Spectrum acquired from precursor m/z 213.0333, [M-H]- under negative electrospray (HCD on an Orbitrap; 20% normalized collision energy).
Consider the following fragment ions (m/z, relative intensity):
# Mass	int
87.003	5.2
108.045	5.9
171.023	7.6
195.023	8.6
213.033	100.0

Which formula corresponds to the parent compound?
C8H10N2O3S
Label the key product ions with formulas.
195.023 C8H7N2O2S-, 171.023 C6H7N2O2S-
What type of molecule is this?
Benzene and substituted derivatives / Benzenesulfonamides
Any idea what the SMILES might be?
CC(=O)NS(=O)(=O)c1ccc(N)cc1
What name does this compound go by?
sulfacetamide
